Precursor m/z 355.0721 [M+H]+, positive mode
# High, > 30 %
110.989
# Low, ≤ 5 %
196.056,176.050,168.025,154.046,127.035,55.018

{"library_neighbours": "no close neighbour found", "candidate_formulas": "C16H13F3N2O2S (-0.5 ppm), C8H17F3N4O4S2 (+1.4 ppm), C24H9F3 (-2.3 ppm), C19H12F2N2OS (+2.8 ppm); 71 CHNOPSFCl formulas within 5 ppm", "formula": "C16H13F3N2O2S", "fragments": "154.046 C8H6F2N+, 110.989 C5H3OS+", "smiles": "O=C(Nc1ccccc1C(F)(F)F)C1CN(C(=O)c2cccs2)C1", "instrument": "Orbitrap ID-X", "collision_energy": "NCE 60"}
